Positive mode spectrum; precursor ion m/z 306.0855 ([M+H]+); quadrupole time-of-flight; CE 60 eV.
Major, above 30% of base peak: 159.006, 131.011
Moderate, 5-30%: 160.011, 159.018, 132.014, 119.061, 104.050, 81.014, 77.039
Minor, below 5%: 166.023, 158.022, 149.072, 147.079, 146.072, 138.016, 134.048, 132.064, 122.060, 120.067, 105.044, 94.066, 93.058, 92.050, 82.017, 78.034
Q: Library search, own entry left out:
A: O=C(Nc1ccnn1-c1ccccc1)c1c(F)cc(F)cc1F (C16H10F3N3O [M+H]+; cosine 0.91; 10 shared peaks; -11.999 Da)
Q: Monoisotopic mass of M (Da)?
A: 305.0776
Q: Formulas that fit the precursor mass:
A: C11H22Cl2FNOS (-0.3 ppm), C8H19NO9S (+0.6 ppm), C11H16ClN3O5 (+1.2 ppm), C15H10F3N3O (+2.1 ppm), C15H16ClN3S (+9.4 ppm); 57 CHNOPSFCl formulas within 10 ppm
Q: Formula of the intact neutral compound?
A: C15H10F3N3O
Q: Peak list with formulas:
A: 159.006 C7H2F3O+, 131.011 C6H2F3+, 77.039 C6H5+
Q: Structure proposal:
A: Cc1cc(NC(=O)c2c(F)ccc(F)c2F)cc2[nH]ncc12
